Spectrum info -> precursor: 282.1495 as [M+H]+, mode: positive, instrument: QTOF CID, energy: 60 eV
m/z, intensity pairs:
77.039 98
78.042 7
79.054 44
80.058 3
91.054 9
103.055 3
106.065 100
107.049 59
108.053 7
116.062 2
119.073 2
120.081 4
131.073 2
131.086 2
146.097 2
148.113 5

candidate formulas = C11H19N7S (-0.1 ppm), C18H19NO2 (+2.3 ppm), C13H20ClN5 (+5.3 ppm), C13H19F4NO (+6.9 ppm); 17 CHNOPSFCl formulas within 10 ppm
formula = C18H19NO2
diagnostic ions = 91.054 = benzyl/tropylium, 77.039 = phenyl
smiles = O=C(Cc1ccccc1O)Nc1cccc2c1CCCC2
